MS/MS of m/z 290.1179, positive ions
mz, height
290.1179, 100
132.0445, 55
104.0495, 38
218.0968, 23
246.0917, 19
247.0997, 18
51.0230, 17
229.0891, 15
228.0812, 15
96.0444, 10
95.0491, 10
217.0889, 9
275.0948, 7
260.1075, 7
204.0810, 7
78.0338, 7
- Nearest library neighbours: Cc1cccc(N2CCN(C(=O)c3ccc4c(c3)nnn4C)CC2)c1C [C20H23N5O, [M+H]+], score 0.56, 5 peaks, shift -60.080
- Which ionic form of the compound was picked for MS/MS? [M+H]+
- If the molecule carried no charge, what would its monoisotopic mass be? 289.1103
- Elemental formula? C19H15NO2
- Structure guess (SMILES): COc1ccc2cc(C(=O)C=Cc3cccnc3)ccc2c1
- Instrument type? Orbitrap ID-X, MSn scans merged into one pseudo-MS2
- Collision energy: NCE 20/40/45/60 merged
